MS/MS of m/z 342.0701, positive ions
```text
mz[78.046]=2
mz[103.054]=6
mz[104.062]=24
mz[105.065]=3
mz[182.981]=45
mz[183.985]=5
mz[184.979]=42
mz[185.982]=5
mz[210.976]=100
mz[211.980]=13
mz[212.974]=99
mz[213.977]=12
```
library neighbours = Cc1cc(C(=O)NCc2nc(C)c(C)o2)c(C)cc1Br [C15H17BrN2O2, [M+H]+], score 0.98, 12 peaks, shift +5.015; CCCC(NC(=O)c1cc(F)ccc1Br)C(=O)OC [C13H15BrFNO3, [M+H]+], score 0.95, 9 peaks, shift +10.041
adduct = [M+H]+
formula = C15H20BrNO3
fragments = 210.976 C9H8BrO+, 182.981 C8H8Br+, 104.062 C8H8+, 103.054 C8H7+
smiles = Cc1cc(C(=O)N2CC(CO)OCC2C)c(C)cc1Br
instrument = Bruker timsTOF Pro 2
collision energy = 40 eV
ccs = 170.6
